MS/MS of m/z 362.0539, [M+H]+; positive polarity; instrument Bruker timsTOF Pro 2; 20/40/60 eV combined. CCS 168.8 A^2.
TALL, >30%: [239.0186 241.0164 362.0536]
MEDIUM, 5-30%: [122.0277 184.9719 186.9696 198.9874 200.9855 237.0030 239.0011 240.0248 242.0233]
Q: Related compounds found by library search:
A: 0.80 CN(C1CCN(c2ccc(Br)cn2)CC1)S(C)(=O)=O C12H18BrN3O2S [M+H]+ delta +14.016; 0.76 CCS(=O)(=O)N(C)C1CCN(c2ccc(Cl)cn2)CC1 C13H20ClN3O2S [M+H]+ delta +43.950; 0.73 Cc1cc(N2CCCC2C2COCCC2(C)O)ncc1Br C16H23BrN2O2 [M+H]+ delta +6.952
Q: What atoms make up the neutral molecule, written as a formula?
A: C13H20BrN3O2S
Q: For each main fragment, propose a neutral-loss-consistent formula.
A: 239.0186 C10H12BrN2+; 198.9874 C7H8BrN2+; 184.9719 C6H6BrN2+
Q: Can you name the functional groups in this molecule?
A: sulfonamide, pyridine, piperidine, aryl bromide
Q: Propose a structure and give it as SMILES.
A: CN(CC1CCCN(c2cncc(Br)c2)C1)S(C)(=O)=O
Q: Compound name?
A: N-{[1-(5-bromopyridin-3-yl)piperidin-3-yl]methyl}-N-methylmethanesulfonamide
